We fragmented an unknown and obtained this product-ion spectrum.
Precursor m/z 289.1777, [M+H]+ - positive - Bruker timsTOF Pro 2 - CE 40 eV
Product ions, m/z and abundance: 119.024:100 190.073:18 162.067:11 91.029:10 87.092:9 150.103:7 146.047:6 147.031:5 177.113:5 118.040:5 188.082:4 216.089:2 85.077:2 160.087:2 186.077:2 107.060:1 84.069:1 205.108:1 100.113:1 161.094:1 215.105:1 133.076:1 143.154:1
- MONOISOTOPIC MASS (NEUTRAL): 288.1699
- Composition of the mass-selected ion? C14H21N6O+
- Can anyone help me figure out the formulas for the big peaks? 190.073 C8H8N5O+, 147.031 C6H3N4O+, 146.047 C6H4N5+, 91.029 C5H3N2+, 87.092 C4H11N2+
- Fragment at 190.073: C8H8N5O+
- To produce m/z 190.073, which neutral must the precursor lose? C6H13N
- Chemical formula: C14H20N6O
- Degrees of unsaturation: 8
- What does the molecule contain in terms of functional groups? amide; tertiary amine; pyridine; piperazine
- Report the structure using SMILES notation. CCC(C)N1CCN(C(=O)c2ccc3[nH]nnc3n2)CC1
